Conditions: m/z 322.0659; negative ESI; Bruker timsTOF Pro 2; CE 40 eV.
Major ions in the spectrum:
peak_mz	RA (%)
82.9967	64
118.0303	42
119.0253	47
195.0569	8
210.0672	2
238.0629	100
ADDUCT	[M-H]-
FORMULA	C17H13N3O2S
SMILES	O=C(Nc1cccc(C(=O)Nc2cccnc2)c1)c1cccs1
NAME	N-{3-[(pyridin-3-yl)carbamoyl]phenyl}thiophene-2-carboxamide
